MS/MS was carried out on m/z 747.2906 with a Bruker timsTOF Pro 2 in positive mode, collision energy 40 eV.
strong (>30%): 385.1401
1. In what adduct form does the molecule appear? [2M+Na]+
2. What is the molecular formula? C18H23ClN4O2
3. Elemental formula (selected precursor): C36H46Cl2N8NaO4+
